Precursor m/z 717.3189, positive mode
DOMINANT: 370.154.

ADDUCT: [2M+Na]+
NEUTRAL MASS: 347.1645
FORMULA: C18H22FN3O3
INSTRUMENT: Bruker timsTOF Pro 2
COLLISION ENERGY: 20 eV
CCS: 258.3
